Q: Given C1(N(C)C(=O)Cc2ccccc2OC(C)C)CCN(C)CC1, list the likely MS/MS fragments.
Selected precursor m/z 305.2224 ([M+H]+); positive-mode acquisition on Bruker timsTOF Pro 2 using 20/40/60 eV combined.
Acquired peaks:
mz,intensity
70.0652,92
79.0543,212
98.0969,999
107.0497,218
129.1390,143
135.0446,313
305.2229,820
CCS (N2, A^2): 174.6
